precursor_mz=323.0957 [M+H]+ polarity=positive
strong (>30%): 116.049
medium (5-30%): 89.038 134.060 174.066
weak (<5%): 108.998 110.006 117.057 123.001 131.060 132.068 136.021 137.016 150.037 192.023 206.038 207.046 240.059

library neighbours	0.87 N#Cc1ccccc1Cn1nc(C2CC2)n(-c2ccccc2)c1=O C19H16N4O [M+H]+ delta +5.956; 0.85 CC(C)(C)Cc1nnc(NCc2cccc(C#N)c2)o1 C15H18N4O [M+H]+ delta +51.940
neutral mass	322.0888
candidate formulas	C7H18ClF2N6O2P (-0.4 ppm), C13H19FO6S (-0.7 ppm), C17H14N4OS (-1.3 ppm), C10H16F5N2O2P (+4.6 ppm); 34 CHNOPSFCl formulas within 5 ppm
formula	C17H14N4OS
fragments	206.038 C9H8N3OS+, 192.023 C8H6N3OS+, 116.049 C8H6N+, 89.038 C7H5+
groups	nitrile; benzene ring; thiophene
smiles	N#Cc1ccccc1Cn1nc(-c2cccs2)n(C2CC2)c1=O
instrument	Orbitrap ID-X
collision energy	NCE 60
